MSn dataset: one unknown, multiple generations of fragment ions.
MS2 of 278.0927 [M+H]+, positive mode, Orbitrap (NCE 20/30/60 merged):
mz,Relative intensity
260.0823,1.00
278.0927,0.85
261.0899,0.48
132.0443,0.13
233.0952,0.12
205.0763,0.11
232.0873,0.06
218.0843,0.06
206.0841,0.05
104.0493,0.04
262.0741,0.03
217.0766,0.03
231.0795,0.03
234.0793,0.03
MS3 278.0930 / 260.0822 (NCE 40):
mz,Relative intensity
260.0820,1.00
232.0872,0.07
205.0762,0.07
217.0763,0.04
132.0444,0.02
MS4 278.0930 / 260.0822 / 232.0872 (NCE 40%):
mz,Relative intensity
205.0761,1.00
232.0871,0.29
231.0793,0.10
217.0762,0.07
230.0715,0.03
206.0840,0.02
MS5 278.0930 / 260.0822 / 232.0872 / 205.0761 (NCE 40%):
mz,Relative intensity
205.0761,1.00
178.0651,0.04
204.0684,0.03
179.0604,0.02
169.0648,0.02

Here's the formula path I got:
C16H12N3O2+, minus H2O gives C16H10N3O+, minus CO gives C15H10N3+, minus CHN gives C14H9N2+
1. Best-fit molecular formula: C16H11N3O2
2. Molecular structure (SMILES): c1cccc2c(-c3[nH]c4ccccc4c3N=O)c(O)[nH]c12
3. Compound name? INDIRUBIN-3'-MONOXIME
